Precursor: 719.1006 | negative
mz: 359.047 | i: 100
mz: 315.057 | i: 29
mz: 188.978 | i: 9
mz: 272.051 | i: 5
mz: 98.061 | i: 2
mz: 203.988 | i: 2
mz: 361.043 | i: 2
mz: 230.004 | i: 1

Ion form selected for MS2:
[2M-H]-
What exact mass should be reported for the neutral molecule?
360.0547
Give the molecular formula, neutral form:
C14H17ClN2O5S
Name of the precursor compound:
3-[(3-carbamoylpiperidin-1-yl)sulfonyl]-5-chloro-4-methylbenzoic acid
Suggested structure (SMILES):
Cc1c(Cl)cc(C(=O)O)cc1S(=O)(=O)N1CCCC(C(N)=O)C1
Which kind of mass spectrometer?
Bruker timsTOF Pro 2
CE:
stepped 20/40/60 eV
CCS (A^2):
251.3
